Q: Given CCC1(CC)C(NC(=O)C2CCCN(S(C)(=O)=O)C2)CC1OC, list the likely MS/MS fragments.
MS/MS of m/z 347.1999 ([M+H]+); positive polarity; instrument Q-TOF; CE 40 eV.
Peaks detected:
strong (>30%): 162.059
medium (5-30%): 84.081 108.012 109.102 126.128
weak (<5%): 81.070 83.074 99.081 190.053
